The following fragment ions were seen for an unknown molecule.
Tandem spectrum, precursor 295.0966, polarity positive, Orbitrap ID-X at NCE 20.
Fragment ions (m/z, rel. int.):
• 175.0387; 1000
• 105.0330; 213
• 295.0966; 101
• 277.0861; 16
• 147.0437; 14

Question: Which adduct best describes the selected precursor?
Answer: [M+H]+
Question: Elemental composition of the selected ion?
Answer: C18H15O4+
Question: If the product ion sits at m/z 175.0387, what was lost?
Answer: C8H8O
Question: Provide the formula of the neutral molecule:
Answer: C18H14O4
Question: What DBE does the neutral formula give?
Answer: 12
Question: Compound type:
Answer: Phenylpropanoids and polyketides / Linear 1,3-diarylpropanoids
Question: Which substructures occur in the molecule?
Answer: ketone, methoxy, benzene ring, furan
Question: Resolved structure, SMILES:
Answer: COc1c(C(=O)CC(=O)c2ccccc2)ccc2occc12
Question: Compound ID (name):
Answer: Pongamol
